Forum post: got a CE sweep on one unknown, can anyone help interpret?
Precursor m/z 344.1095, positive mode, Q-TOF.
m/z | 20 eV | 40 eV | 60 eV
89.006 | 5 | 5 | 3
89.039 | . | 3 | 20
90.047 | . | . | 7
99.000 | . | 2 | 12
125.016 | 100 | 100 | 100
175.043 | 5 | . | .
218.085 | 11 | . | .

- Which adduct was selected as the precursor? [M+H]+
- Formula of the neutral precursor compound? C16H22ClNO3S
- Can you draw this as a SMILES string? CCN(Cc1cccc(Cl)c1)C(=O)C(C)(C)S(=O)(=O)C1CC1
